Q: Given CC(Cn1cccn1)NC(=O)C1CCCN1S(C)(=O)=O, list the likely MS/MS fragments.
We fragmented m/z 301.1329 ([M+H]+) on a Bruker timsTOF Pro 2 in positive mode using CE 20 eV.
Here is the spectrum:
peaks = [
    (148.0436,48),
    (150.0391,3),
    (233.0960,100),
    (235.0933,6),
    (301.1332,53)
]
Ion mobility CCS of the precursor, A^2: 161.0
